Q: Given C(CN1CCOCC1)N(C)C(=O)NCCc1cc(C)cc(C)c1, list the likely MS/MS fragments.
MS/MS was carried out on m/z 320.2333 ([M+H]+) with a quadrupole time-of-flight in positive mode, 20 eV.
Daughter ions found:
114.092/19, 145.134/100, 171.113/2, 233.165/89, 320.234/33
Collision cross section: 177.3
